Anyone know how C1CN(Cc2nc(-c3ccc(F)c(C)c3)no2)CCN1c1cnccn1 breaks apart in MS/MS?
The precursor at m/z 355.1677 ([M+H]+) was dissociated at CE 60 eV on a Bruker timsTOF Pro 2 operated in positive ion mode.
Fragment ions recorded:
strong (>30%): 122.0720 148.0877
medium (5-30%): 79.0302 82.0661 [C5H8N+] 95.0611 98.0847 [C5H10N2+] 106.0408 120.0566 133.0645 134.0720 146.0722 147.0681 162.0908
weak (<5%): 108.0565 119.0614 177.1143
CCS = 188.0
